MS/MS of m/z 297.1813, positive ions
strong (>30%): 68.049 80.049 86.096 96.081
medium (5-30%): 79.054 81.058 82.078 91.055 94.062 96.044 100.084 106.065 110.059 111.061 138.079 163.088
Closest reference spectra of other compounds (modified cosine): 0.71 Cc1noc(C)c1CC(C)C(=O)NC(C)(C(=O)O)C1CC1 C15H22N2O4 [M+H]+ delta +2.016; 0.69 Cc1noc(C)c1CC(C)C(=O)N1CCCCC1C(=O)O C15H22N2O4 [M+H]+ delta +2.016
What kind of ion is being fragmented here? [M+H]+
Composition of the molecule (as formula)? C15H24N2O4
Fragment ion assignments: 96.081 C6H10N+, 86.096 C5H12N+, 80.049 C5H6N+
Key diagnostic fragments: 86.096 = leucine/isoleucine immonium
What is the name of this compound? (2S,3S)-2-{2-[(3,5-dimethyl-1,2-oxazol-4-yl)methyl]propanamido}-3-methylpentanoic acid
Resolved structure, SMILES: CCC(C)C(NC(=O)C(C)Cc1c(C)noc1C)C(=O)O
Instrument: Bruker timsTOF Pro 2
Collision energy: 60 eV
CCS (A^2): 168.3
